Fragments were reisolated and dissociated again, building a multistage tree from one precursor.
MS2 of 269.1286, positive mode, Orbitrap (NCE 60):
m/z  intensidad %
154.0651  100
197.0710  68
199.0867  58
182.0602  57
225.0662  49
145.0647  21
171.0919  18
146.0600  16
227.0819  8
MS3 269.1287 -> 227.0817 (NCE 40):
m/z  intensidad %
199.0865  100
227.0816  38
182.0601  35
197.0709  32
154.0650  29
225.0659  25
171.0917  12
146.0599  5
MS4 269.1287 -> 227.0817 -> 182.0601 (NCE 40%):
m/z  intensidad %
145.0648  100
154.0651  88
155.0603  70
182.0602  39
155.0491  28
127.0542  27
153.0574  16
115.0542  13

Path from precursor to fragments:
C16H17N2O2+ -(C3H6)-> C13H11N2O2+ -(CH3NO)-> C12H8NO+
{"adduct": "[M+H]+", "formula": "C16H16N2O2", "smiles": "C1(=O)Cc2cc(-c3ccccc3OC(C)C)cnc2N1"}
